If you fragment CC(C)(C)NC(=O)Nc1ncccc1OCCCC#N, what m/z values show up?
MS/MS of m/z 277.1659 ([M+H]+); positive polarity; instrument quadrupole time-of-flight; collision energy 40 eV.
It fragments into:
93.045 3
94.029 19
110.048 20
111.055 57
137.035 100
178.098 32
204.078 39
CCS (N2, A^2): 165.8
